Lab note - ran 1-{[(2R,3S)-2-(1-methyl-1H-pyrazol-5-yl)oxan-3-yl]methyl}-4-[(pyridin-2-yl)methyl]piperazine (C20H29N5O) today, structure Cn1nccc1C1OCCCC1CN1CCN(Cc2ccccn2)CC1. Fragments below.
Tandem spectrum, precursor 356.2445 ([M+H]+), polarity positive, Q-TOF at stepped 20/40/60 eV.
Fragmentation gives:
Major: 356.2449 [C20H30N5O+]. Moderate: 92.0500 [C6H6N+] 97.0766 [C5H9N2+] 98.0843 [C5H10N2+] 133.0762 [C8H9N2+] 135.0921 [C8H11N2+] 147.0915 [C9H11N2+] 190.1340 [C11H16N3+]. Minor: 83.0609 [C4H7N2+] 93.0574 [C6H7N+] 95.0613 [C5H7N2+] 106.0653 [C7H8N+] 111.0924 [C6H11N2+] 118.0653 [C8H8N+].
